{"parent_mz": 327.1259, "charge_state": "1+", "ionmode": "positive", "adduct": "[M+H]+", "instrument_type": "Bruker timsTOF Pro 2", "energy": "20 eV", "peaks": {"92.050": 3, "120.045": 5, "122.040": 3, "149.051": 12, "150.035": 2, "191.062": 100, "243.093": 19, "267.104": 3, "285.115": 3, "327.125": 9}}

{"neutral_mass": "326.1179", "precursor_ion": "C17H16FN4O2+", "fragments": "243.093 C14H12FN2O+; 191.062 C10H8FN2O+; 149.051 C8H6FN2+", "formula": "C17H15FN4O2", "rdbe": "12", "groups": "amide; benzene ring; pyridine; aryl fluoride", "name": "N-[(2-fluorophenyl)(5-methyl-1,2,4-oxadiazol-3-yl)methyl]-6-methylpyridine-2-carboxamide", "smiles": "Cc1cccc(C(=O)NC(c2noc(C)n2)c2ccccc2F)n1"}
